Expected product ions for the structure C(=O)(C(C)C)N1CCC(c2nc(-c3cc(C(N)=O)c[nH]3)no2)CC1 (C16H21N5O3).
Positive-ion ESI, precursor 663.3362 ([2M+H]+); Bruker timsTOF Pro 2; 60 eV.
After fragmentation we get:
abundant (30-100%): 112.076 [C6H10NO+], 245.104 [C12H13N4O2+], 315.146 [C16H19N4O3+]
less abundant (5-30%): 134.035 [C6H4N3O+], 262.131 [C12H16N5O2+], 297.136 [C16H17N4O2+]
low abundance (0-5%): 84.081 [C5H10N+], 151.062 [C6H7N4O+]
